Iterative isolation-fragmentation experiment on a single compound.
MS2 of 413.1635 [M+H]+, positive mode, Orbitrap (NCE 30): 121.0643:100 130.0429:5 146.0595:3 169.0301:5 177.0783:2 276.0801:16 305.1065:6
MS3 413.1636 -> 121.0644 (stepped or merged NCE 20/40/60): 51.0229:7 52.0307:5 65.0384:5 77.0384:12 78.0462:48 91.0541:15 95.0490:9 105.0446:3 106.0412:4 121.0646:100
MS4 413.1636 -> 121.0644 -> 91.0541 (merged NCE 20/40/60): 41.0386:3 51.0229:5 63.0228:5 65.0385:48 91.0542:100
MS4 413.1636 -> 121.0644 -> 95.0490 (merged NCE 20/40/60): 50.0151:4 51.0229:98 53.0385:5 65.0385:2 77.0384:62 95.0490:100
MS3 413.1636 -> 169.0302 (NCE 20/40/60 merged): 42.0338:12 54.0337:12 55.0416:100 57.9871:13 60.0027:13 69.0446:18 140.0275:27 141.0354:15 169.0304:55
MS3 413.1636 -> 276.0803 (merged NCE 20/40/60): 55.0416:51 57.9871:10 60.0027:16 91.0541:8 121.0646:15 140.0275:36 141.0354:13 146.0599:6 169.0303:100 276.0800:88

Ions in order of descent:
C21H25N4O3S+ -(C13H16N4O2S)-> C8H9O+ -(CH2O)-> C7H7+
C21H25N4O3S+ -(C13H16N4O2S)-> C8H9O+ -(C2H2)-> C6H7O+
C21H25N4O3S+ -(C15H18NO2)-> C6H7N3OS+
C21H25N4O3S+ -(C8H11NO)-> C13H14N3O2S+
FORMULA: C21H24N4O3S
SMILES: S(CC(=O)NCc1ccc(OC)cc1)c1nnc(COc2ccccc2C)n1C
